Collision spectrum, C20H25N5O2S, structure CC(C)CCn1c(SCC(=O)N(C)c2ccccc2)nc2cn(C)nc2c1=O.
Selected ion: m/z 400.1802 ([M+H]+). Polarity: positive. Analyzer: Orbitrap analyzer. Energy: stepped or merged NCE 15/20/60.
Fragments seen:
108.0555  3; 136.0505  8; 154.0610  51; 184.0176  2; 195.0335  14 <C7H7N4OS+>; 223.0285  35 <C8H7N4O2S+>; 293.1068  100 <C13H17N4O2S+>; 400.1801  10 <C20H26N5O2S+>
